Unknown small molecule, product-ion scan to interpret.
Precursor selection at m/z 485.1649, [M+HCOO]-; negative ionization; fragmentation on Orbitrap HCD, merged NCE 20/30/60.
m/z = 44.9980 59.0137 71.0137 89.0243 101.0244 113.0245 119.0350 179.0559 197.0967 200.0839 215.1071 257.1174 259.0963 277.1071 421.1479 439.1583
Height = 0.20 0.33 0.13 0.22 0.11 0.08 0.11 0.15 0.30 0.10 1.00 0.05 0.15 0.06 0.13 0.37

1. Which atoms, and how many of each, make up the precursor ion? C22H29O12-
2. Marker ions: 59.0137 = acetate or sugar cross-ring ion
3. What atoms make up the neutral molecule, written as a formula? C21H28O10
4. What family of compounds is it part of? Organooxygen compounds / Carbohydrates and carbohydrate conjugates
5. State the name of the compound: Cichorioside B
6. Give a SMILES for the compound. CC1=C2C(=O)C=C(COC3OC(CO)C(O)C(O)C3O)C2C2OC(=O)C(C)C2C(O)C1
